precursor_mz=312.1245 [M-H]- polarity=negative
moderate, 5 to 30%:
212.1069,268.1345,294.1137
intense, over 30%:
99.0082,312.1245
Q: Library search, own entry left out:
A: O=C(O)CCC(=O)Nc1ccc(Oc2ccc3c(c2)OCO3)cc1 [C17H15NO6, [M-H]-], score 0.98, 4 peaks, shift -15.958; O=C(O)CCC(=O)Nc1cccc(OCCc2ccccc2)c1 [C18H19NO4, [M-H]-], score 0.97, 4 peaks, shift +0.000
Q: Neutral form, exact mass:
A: 313.1314
Q: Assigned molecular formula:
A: C18H19NO4
Q: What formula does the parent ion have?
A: C18H18NO4-
Q: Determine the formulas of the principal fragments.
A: 294.1137 C18H16NO3-; 268.1345 C17H18NO2-; 99.0082 C4H3O3-
Q: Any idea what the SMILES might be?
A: COc1cccc(NC(=O)C2C(C(=O)O)C3C=CC2C32CC2)c1
Q: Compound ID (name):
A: 3-[(3-methoxyphenyl)carbamoyl]spiro[bicyclo[2.2.1]heptane-7,1'-cyclopropane]-5-ene-2-carboxylic acid
Q: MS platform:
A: Orbitrap ID-X
Q: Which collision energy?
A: NCE 20
